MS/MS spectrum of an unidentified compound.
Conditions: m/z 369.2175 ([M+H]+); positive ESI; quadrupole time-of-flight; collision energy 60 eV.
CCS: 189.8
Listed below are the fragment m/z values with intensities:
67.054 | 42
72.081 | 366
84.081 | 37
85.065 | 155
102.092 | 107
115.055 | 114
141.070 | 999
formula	C22H28N2O3
smiles	c1ccc2c(CC(=O)NC(C(=O)NCC3CCCO3)C(C)C)cccc2c1
